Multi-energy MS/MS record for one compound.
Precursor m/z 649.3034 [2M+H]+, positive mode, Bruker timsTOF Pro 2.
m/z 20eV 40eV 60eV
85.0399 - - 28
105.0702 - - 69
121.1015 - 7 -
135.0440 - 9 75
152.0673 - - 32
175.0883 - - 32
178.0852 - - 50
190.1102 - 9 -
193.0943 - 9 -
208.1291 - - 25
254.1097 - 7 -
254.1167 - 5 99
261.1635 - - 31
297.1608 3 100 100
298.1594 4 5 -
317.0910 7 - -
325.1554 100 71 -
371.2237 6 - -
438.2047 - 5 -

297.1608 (C18H21N2O2+) becomes the base peak at high energy, while 325.1554 (C19H21N2O3+) holds that role at low energy.
{"fragments": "325.1554 C19H21N2O3+, 297.1608 C18H21N2O2+, 254.1167 C16H16NO2+, 178.0852 C10H12NO2+, 175.0883 C10H11N2O+, 135.0440 C8H7O2+, 105.0702 C8H9+, 85.0399 C3H5N2O+", "formula": "C19H20N2O3", "smiles": "Cc1ccccc1C1C(=O)NCCN1Cc1ccc(C(=O)O)cc1", "name": "4-{[2-(2-methylphenyl)-3-oxopiperazin-1-yl]methyl}benzoic acid"}
